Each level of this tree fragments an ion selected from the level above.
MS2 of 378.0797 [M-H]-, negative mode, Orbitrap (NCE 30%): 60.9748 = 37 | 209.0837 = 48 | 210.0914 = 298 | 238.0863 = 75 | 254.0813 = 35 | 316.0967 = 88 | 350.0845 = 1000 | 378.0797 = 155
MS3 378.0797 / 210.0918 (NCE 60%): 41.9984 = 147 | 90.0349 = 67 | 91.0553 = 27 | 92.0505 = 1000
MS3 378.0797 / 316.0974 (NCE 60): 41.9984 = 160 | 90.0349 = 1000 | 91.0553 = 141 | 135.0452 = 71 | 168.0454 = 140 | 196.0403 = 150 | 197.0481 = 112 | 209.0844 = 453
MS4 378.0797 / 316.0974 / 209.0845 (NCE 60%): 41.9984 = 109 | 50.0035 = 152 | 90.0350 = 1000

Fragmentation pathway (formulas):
C21H16NO4S-, minus C7H4O3S gives C14H12NO-
C21H16NO4S-, minus CH2OS gives C20H14NO3-, minus C6H3O2 gives C14H11NO-
What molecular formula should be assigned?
C21H17NO4S
Deduced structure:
Cc1ccc(C(=O)Nc2cccc(C(=O)OCC(=O)c3cccs3)c2)cc1
